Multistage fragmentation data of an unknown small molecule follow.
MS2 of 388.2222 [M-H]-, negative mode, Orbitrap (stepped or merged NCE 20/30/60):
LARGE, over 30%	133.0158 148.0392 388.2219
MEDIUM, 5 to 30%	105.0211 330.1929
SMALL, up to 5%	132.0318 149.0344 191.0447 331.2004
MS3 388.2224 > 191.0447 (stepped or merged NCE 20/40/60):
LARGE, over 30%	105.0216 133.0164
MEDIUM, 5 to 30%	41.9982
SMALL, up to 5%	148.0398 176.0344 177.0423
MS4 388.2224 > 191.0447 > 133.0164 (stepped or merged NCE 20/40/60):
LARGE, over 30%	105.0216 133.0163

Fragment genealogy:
C21H30N3O4- -(C12H23NO)-> C9H7N2O3-
1. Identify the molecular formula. C21H31N3O4
2. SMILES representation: COc1cc(C=NNC(=O)C2CCC(C(C)(C)C)CC2)ccc1OCC(N)=O
